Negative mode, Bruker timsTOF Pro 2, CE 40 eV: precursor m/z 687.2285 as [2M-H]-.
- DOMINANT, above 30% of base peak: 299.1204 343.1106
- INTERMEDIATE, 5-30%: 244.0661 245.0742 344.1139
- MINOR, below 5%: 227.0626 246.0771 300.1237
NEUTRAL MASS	344.1172
FORMULA	C18H17FN2O4
FRAGMENTS	299.1204 C17H16FN2O2-
SMILES	Cc1ncc(C(=O)O)cc1C(=O)Nc1cc(F)ccc1OCC1CC1
